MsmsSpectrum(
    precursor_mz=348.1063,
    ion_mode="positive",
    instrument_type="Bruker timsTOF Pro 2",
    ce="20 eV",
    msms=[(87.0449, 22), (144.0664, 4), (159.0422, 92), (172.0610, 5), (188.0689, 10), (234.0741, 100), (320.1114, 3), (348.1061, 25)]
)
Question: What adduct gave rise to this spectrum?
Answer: [M+H]+
Question: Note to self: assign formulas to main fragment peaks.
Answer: 234.0741 C10H11F3NO2+, 188.0689 C9H9F3N+, 159.0422 C8H6F3+, 144.0664 C6H10NO3+, 87.0449 C4H7O2+
Question: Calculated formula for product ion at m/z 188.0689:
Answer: C9H9F3N+
Question: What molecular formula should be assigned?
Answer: C15H16F3NO5
Question: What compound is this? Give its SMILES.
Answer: c1cc(C(F)(F)F)ccc1CN(CC(=O)O)C(=O)C1COCCO1
